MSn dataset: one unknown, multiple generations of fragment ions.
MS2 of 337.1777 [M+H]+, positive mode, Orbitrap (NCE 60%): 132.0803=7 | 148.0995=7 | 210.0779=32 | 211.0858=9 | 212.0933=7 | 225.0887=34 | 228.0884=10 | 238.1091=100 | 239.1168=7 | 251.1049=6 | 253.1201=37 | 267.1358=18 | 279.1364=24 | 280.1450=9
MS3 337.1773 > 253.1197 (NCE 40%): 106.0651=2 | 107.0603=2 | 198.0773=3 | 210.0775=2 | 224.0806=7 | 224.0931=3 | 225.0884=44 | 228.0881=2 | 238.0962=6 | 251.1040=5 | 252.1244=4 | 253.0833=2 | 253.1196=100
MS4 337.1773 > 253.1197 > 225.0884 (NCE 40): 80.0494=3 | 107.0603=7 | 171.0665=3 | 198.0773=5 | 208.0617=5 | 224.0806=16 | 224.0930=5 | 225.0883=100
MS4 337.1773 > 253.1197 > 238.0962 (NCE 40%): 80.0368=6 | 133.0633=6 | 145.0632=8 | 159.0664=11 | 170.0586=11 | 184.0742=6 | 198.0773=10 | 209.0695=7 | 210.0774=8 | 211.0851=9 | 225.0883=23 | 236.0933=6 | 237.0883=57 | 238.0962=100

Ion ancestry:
C18H21N6O+ -(C5H8O)-> C13H13N6+ -(C2H4)-> C11H9N6+
C18H21N6O+ -(C5H8O)-> C13H13N6+ -(CH3)-> C12H10N6+
1. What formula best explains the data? C18H20N6O
2. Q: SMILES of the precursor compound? CCn1cnc2c(Nc3ccc(N(C(C)=O)C4CC4)cc3)ncnc21
